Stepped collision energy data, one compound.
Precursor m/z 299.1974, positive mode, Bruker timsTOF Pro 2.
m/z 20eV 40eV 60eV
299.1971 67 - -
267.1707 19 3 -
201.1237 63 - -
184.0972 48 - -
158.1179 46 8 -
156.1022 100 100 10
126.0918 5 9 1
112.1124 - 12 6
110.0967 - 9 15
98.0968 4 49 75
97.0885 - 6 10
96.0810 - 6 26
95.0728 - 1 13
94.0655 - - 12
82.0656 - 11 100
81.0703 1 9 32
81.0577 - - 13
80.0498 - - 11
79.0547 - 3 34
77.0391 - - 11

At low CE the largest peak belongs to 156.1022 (C8H14NO2+); by high CE, 82.0656 (C5H8N+) is largest.
ADDUCT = [M+H]+
FRAGMENTS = 267.1707 C14H23N2O3+; 201.1237 C9H17N2O3+; 184.0972 C9H14NO3+; 158.1179 C8H16NO2+; 156.1022 C8H14NO2+; 112.1124 C7H14N+; 110.0967 C7H12N+; 98.0968 C6H12N+
FORMULA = C15H26N2O4
SMILES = COCC(NC(=O)N1CC(C)C(C)(C(=O)OC)C1)C1CC1
